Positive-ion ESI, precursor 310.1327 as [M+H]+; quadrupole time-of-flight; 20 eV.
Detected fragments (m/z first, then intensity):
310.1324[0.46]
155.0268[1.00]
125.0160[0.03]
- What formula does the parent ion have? C15H21ClN3O2+
- Which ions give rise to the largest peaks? 155.0268 C8H8ClO+
- Write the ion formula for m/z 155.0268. C8H8ClO+
- Which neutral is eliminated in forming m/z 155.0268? C7H13N3O
- Any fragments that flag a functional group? 125.0160 = chlorobenzyl
- Neutral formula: C15H20ClN3O2
- Structure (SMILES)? COc1cc(Cl)ccc1CN1CCC2C(C1)NC(=O)N2C
- Title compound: (3aR,7aS)-5-[(4-chloro-2-methoxyphenyl)methyl]-1-methyl-octahydro-1H-imidazo[4,5-c]pyridin-2-one
